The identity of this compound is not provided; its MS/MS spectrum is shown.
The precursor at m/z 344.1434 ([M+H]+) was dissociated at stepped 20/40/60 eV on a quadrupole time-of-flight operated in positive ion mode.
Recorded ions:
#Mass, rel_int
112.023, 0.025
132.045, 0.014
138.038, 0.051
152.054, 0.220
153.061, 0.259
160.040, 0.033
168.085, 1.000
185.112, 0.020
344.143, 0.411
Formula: C18H21N3O2S
Groups: amide, benzene ring, thiazole
Smiles: CC(NC(=O)Cc1noc2ccccc12)c1nc(C(C)(C)C)cs1
